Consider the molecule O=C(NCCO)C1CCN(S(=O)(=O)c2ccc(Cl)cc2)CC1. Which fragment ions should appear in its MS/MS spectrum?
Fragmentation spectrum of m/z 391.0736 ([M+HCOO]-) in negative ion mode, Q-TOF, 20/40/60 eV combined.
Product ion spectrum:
DOMINANT (> 30 %) at m/z 174.9628 [C6H4ClO2S-] / 189.9737 [C6H5ClNO2S-] / 345.0685 [C14H18ClN2O4S-].
INTERMEDIATE (5–30 %) at m/z 111.0009 [C6H4Cl-] / 126.0112.
